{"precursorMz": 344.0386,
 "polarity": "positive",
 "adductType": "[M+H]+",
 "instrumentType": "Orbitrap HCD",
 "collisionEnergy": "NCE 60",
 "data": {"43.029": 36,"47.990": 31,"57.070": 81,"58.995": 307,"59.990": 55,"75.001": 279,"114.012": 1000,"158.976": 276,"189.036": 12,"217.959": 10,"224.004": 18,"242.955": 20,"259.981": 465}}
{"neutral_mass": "343.0313", "precursor_ion": "C14H16Cl2N3OS+", "fragments": "259.981 C9H8Cl2N3S+, 158.976 C7H5Cl2+, 114.012 C3H4N3S+, 57.070 C4H9+", "diagnostic_ions": "57.070 = butyl cation", "formula": "C14H15Cl2N3OS", "rdbe": "8", "groups": "amide; benzene ring; aryl chloride", "smiles": "c1(Cl)cc(Cl)ccc1Cc1nnc(NC(=O)CCCC)s1"}
